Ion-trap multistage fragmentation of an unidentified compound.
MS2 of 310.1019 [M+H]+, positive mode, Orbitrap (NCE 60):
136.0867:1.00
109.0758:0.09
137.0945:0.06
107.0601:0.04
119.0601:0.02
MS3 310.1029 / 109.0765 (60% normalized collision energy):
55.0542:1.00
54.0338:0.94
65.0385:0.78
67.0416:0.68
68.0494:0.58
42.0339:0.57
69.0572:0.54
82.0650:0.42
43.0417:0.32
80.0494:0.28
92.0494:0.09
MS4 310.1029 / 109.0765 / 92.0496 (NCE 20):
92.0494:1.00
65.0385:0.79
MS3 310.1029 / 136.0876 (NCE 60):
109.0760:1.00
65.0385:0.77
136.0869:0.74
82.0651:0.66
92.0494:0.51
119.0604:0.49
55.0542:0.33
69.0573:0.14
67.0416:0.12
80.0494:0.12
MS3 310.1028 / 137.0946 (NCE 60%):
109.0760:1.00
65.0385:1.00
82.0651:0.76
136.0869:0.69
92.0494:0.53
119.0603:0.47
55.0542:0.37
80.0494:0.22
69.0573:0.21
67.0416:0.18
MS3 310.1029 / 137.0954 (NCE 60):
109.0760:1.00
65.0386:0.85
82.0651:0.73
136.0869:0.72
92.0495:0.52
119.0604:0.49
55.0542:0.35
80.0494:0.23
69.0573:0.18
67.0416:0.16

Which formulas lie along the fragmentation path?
C14H17FN3O2S+, minus C8H8FNO2S gives C6H9N2+, minus H3N gives C6H6N+
C14H17FN3O2S+, minus C7H6FO2S gives C7H11N3+
{"formula": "C14H16FN3O2S", "smiles": "Cc1ccc(S(=O)(=O)Nc2c3c(nn2C)CCC3)c(F)c1"}
